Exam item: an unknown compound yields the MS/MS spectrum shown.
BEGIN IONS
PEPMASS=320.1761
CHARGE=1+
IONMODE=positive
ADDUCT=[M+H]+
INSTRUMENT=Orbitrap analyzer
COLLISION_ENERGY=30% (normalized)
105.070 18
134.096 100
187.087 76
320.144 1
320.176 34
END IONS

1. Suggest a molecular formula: C20H21N3O
2. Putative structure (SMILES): Cn1c(C2CC(=O)N(CCc3ccccc3)C2)nc2ccccc21
